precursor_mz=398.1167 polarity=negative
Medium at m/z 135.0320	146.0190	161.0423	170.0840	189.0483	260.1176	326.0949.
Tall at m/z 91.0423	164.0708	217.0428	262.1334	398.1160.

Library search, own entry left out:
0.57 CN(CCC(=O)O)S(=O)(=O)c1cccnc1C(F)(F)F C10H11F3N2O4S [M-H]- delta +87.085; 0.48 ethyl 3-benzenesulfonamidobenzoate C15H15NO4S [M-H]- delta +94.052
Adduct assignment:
[M-H]-
What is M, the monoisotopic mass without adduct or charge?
399.1253
Formulas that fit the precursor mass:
C13H18FN9O3S (+0.6 ppm), C14H23ClF5NO4 (+1.0 ppm), C18H20F3N3O2S (+2.9 ppm), C20H21N3O4S (-3.3 ppm), C11H20F6N5O2P (-4.8 ppm); 76 CHNOPSFCl formulas within 5 ppm
Chemical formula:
C20H21N3O4S
Q: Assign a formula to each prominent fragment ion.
217.0428 C11H9N2OS-, 189.0483 C10H9N2S-, 164.0708 C9H10NO2-, 135.0320 C7H5NO2-, 91.0423 C6H5N-
Precursor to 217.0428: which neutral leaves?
C9H11NO3
Assign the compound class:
Azoles / Pyrazoles
Canonical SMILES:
CCOC(=O)c1cccc(NS(=O)(=O)c2cc(-c3cc(C)[nH]n3)ccc2C)c1
Identity:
ETHYL 3-[2-METHYL-5-(3-METHYL-1H-PYRAZOL-5-YL)BENZENESULFONAMIDO]BENZOATE
MS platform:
Orbitrap ID-X, MSn scans merged into one pseudo-MS2
Collision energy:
merged NCE 20/40/45/60
